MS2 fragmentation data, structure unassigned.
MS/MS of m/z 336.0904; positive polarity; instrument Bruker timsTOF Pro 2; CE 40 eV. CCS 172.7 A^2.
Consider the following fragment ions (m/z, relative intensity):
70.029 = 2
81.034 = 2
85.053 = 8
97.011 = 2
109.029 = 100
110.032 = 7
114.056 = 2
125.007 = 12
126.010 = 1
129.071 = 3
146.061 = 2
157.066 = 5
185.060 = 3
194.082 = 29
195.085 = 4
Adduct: [M+H]+
Precursor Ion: C16H18NO5S+
Fragments: 194.082 C10H12NO3+, 125.007 C6H5OS+, 109.029 C6H5O2+, 85.053 C4H7NO+
Formula: C16H17NO5S
Rdbe: 9
Name: 4-{3-[(benzenesulfonyl)methyl]furan-2-carbonyl}morpholine
Smiles: O=C(c1occc1CS(=O)(=O)c1ccccc1)N1CCOCC1
